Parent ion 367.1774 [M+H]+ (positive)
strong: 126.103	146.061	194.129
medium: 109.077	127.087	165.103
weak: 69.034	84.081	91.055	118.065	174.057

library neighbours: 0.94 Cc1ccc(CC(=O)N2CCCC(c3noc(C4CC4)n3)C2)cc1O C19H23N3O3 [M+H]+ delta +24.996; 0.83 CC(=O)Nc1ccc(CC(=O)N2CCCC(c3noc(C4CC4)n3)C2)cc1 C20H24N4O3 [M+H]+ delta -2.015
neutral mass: 366.1692
formula: C20H22N4O3
fragments: 194.129 C10H16N3O+, 165.103 C9H13N2O+, 146.061 C9H8NO+, 126.103 C6H12N3+, 109.077 C6H9N2+
diagnostic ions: 84.081 = tetrahydropyridinium (piperidine type)
smiles: O=C1Cc2ccc(CC(=O)N3CCCC(c4noc(C5CC5)n4)C3)cc2N1
instrument: Bruker timsTOF Pro 2
collision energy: 40 eV
ccs: 185.9
